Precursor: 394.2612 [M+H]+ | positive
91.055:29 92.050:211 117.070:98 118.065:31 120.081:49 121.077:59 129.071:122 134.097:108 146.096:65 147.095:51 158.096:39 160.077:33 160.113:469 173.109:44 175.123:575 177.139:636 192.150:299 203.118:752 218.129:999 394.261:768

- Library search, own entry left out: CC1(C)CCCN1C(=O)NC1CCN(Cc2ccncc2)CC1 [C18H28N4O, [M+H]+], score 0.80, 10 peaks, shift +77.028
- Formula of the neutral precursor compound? C23H31N5O
- Structure, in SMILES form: CN1CCC(NC(=O)NC2CCN(Cc3ccncc3)CC2)C1c1ccccc1
- Instrument: Bruker timsTOF Pro 2
- CE: 20/40/60 eV combined
- CCS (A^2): 210.7
